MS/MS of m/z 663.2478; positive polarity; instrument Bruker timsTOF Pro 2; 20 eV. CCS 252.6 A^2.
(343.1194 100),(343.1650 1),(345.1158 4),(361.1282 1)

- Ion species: [2M+Na]+
- Deduce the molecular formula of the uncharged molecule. C17H21ClN2O2
- Elemental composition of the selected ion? C34H42Cl2N4NaO4+
